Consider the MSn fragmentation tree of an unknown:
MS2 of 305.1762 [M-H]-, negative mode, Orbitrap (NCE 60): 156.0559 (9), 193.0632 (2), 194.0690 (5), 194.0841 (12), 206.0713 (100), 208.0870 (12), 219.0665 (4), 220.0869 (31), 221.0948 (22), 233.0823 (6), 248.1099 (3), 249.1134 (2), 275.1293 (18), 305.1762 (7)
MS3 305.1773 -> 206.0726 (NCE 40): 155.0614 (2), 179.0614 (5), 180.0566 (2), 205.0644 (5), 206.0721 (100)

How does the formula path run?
C19H21N4- -(C6H13N)-> C13H8N3-
Formula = C19H22N4
Smiles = CCCc1cc(NC(C)CC)n2c(nc3ccccc32)c1C#N
